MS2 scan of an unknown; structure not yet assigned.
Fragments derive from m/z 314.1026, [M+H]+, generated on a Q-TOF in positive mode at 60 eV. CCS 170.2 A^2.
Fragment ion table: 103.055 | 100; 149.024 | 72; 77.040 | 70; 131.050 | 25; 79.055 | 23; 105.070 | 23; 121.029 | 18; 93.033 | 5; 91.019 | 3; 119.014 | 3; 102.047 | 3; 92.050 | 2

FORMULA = C17H15NO5
NAME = 4-{2-[(1,3-dioxaindan-4-yl)formamido]ethyl}benzoic acid
SMILES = O=C(O)c1ccc(CCNC(=O)c2cccc3c2OCO3)cc1
